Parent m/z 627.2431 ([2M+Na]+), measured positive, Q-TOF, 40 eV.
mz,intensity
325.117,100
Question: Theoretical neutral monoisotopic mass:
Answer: 302.1267
Question: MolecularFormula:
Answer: C16H18N2O4
Question: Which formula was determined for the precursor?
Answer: C32H36N4NaO8+
Question: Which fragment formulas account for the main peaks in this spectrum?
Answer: 325.117 C16H18N2NaO4+
